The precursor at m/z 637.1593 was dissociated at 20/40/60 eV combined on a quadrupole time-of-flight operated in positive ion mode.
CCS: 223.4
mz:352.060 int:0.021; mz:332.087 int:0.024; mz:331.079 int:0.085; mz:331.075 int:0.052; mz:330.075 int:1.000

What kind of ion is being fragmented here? [2M+Na]+
What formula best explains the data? C15H14FNO5
Propose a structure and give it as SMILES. OC(=O)C1COCCN1C(=O)Cc1coc2cc(F)ccc12
Identity: 4-[2-(6-fluoro-1-benzofuran-3-yl)acetyl]morpholine-3-carboxylic acid
